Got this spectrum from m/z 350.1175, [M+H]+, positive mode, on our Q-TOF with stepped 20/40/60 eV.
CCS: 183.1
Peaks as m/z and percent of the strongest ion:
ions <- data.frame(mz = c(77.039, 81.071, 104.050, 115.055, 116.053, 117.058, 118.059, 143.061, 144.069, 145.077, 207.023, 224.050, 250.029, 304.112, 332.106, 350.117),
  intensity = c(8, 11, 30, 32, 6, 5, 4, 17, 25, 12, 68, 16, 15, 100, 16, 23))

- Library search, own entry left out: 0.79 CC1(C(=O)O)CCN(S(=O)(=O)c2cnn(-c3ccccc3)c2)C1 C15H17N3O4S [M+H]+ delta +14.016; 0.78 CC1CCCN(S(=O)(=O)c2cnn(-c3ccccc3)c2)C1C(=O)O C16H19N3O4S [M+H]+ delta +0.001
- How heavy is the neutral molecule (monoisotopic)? 349.1096
- Write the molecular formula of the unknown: C16H19N3O4S
- Fragment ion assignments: 332.106 C16H18N3O3S+; 304.112 C15H18N3O2S+; 224.050 C9H10N3O2S+; 207.023 C9H7N2O2S+; 145.077 C9H9N2+; 144.069 C9H8N2+; 143.061 C9H7N2+; 104.050 C7H6N+
- Neutral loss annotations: H2O (water) to 332.106, CH2O2 (formic acid (or H2O + CO)) to 304.112
- Diagnostic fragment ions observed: 77.039 = phenyl
- Degree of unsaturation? 9
- What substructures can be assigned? carboxylic acid; sulfonamide; benzene ring; pyrazole
- Canonical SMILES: CC1(C(=O)O)CCCC1NS(=O)(=O)c1cnn(-c2ccccc2)c1
